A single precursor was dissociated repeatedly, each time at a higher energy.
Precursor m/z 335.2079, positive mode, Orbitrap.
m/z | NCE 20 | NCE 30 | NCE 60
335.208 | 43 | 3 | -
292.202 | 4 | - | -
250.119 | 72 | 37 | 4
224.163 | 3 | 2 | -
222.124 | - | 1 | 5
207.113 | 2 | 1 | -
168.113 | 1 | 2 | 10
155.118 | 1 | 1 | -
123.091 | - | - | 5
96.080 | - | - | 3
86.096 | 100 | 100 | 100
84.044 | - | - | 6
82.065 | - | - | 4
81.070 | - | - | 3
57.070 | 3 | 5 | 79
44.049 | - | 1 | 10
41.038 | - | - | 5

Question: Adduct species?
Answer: [M+H]+
Question: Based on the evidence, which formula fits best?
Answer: C17H26N4O3
Question: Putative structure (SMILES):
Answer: C1CC(Cc2ncon2)CCN1C(=O)C1CC(=O)N(CC(C)C)C1
